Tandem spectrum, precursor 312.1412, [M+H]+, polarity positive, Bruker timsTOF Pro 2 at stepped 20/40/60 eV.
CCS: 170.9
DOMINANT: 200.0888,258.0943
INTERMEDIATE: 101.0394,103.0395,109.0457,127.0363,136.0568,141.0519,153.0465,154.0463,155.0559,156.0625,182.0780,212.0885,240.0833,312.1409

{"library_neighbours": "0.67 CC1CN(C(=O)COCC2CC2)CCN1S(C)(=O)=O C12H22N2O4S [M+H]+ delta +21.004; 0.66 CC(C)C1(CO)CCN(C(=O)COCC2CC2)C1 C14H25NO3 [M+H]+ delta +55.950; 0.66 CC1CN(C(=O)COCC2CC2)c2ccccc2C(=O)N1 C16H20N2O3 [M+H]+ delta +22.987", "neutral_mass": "311.1333", "candidate_formulas": "C16H19F2NO3 (+2.0 ppm), C14H21F4NS (+2.7 ppm), C12H18FN7S (+3.5 ppm), C16H22FNO2S (-5.2 ppm), C10H22ClN5O4 (-6.8 ppm); 30 CHNOPSFCl formulas within 10 ppm", "formula": "C16H19F2NO3", "fragments": "258.0943 C12H14F2NO3+, 212.0885 C11H12F2NO+, 200.0888 C10H12F2NO+, 182.0780 C10H10F2N+, 127.0363 C7H5F2+", "smiles": "O=C(COCC1CC1)N1CCOC(c2ccc(F)cc2F)C1", "name": "2-(cyclopropylmethoxy)-1-[2-(2,4-difluorophenyl)morpholin-4-yl]ethan-1-one"}
